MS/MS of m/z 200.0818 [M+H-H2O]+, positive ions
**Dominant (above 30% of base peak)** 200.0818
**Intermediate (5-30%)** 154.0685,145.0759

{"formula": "C11H11N3O2", "smiles": "Cn1cc(Nc2cccc(C(=O)O)c2)cn1", "instrument": "Orbitrap ID-X", "collision_energy": "NCE 20/45/60 merged"}
